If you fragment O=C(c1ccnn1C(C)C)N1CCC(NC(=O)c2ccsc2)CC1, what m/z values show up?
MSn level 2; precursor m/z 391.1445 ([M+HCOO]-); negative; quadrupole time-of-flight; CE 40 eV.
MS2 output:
High (above 30% of base peak): 82.9954 [C4H3S-],205.1094 [C10H13N4O-],345.1395 [C17H21N4O2S-]. Mid (5-30%): 152.0824 [C7H10N3O-],180.0490 [C9H10NOS-]. Low (below 5%): 126.0007 [C5H4NOS-].
CCS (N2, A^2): 204.3
